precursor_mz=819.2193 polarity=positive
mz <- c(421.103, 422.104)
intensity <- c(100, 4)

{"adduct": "[2M+Na]+", "formula": "C20H19ClN4O3", "instrument": "Bruker timsTOF Pro 2", "collision_energy": "stepped 20/40/60 eV", "ccs": "277.7"}
